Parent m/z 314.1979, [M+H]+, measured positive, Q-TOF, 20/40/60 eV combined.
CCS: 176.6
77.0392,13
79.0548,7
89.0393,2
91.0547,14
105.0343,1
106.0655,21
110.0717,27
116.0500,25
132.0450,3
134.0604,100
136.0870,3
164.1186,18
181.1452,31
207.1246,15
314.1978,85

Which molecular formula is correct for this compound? C17H23N5O. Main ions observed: 207.1246 C10H15N4O+, 181.1452 C9H17N4+, 164.1186 C9H14N3+, 134.0604 C8H8NO+, 116.0500 C8H6N+, 110.0717 C5H8N3+, 106.0655 C7H8N+, 91.0547 C7H7+. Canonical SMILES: CNc1ccccc1C(=O)NC1CCN(c2nccn2C)CC1.
